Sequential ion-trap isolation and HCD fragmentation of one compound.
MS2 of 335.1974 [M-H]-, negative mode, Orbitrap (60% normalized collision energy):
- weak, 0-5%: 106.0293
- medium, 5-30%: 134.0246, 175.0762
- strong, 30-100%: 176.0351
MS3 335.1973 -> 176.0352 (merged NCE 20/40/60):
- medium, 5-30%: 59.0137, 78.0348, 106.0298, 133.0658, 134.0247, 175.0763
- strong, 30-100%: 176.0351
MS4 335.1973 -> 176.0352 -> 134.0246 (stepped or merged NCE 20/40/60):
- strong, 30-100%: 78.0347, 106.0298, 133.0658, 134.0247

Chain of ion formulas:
C18H27N2O4- -(C9H21NO)-> C9H6NO3- -(C2H2O)-> C7H4NO2-
- What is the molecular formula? C18H28N2O4
- So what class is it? Organooxygen compounds / Carbonyl compounds
- SMILES: C(O)(CNC(C)C)COc1ccc(NC(=O)CCC)cc1C(C)=O
- Chemical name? acebutolol
